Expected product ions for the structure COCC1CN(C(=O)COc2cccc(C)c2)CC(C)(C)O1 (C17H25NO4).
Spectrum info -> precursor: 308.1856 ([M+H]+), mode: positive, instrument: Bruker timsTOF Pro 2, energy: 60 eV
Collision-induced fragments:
77.0398 / 13
82.0660 / 8
84.0817 / 11
91.0553 / 100
94.0659 / 5
110.0609 / 4
114.0919 / 8
121.0655 / 5
